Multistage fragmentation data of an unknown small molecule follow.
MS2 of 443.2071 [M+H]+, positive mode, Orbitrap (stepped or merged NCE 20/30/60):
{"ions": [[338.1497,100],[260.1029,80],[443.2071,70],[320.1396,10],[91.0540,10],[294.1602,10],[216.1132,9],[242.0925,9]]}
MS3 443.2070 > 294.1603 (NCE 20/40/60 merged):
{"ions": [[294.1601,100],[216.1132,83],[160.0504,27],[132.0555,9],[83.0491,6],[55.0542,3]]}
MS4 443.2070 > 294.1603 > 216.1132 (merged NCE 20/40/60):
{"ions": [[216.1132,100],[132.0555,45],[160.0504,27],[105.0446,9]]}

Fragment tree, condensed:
C26H27N4O3+ -(C8H7NO2)-> C18H20N3O+ -(C6H6)-> C12H14N3O+
Best-fit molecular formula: C26H26N4O3. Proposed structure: COc1cccc(NC(=O)c2cnn3c2NC2=C(C(=O)CC(C)(C)C2)C3c2ccccc2)c1.
